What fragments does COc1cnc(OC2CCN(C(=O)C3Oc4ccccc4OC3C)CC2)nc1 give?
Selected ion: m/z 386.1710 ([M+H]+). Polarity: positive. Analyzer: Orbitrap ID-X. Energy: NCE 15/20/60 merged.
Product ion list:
56.049/2.6
67.054/6.8
69.033/4.4
84.080/23.5
107.049/6.2
109.028/7.0
110.060/2.3
121.065/4.3
127.050/27.1
136.076/2.3
149.059/47.9
152.107/9.3
206.081/5.6
232.133/7.9
258.112/3.7
260.128/100.0
386.171/15.2
